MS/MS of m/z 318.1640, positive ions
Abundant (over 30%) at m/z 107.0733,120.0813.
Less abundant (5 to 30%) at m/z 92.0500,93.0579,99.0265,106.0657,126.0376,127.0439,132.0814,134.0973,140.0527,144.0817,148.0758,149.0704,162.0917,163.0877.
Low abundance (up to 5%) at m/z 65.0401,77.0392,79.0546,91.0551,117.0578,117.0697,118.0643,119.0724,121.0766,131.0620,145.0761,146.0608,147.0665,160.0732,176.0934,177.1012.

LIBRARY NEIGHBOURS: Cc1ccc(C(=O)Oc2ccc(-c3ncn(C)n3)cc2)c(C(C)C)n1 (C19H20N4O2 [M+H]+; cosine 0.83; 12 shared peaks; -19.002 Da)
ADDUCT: [M+H]+
NEUTRAL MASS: 317.1562
CANDIDATE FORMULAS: C17H23N3OS (+1.7 ppm), C12H23F4N3S (+5.8 ppm), C19H24ClNO (+6.6 ppm); 30 CHNOPSFCl formulas within 10 ppm
FORMULA: C17H23N3OS
PRECURSOR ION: C17H24N3OS+
FRAGMENTS: 144.0817 C10H10N+, 134.0973 C9H12N+, 120.0813 C8H10N+
GROUPS: amide; pyridine; thiazole
SMILES: Cc1ccc(C(=O)NCCc2sc(C)nc2C)c(C(C)C)n1
NAME: N-[2-(2,4-dimethyl-1,3-thiazol-5-yl)ethyl]-6-methyl-2-(propan-2-yl)pyridine-3-carboxamide
INSTRUMENT: Bruker timsTOF Pro 2
COLLISION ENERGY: 60 eV
CCS: 177.8
